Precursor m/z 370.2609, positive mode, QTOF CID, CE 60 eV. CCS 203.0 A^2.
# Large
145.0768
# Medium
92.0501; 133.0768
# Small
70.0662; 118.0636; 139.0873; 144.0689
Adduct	[M+H]+
Neutral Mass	369.2529
Formula	C21H31N5O
Smiles	Cc1ccn2c(CN3CCC(NC(=O)NC4CCCCC4)CC3)cnc2c1
